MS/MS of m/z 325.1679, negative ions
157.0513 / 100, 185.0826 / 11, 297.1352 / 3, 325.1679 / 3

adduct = [M-H]-
formula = C18H22N4O2
fragments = 185.0826 C10H9N4-, 157.0513 C8H5N4-
groups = amide, nitrile, benzene ring, imidazole
smiles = CCn1c(NC(=O)CCC2CCOCC2)nc2cc(C#N)ccc21
instrument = Orbitrap ID-X
collision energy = 45% (normalized)
